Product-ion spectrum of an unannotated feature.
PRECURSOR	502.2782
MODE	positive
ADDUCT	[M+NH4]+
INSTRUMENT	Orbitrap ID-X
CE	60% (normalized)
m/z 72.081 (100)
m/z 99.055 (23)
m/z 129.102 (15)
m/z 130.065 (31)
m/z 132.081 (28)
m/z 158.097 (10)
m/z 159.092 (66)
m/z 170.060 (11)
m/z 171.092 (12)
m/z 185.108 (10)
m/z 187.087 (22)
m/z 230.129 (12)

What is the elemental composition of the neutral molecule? C24H32N6O5. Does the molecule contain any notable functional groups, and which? lactam; benzene ring; indole. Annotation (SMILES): CC1NC(=O)CNC(=O)C(C(C)C)NC(=O)C(C)NC(=O)C(Cc2c[nH]c3ccccc23)NC1=O.
